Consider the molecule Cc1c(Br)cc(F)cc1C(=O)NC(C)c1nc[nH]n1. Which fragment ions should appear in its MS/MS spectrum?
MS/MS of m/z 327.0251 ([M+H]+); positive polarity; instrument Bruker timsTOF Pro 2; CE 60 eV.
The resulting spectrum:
(108.037; 100) = C7H5F+,(186.956; 84) = C7H5BrF+,(107.030; 44) = C7H4F+,(214.951; 10) = C8H5BrFO+,(96.056; 8)
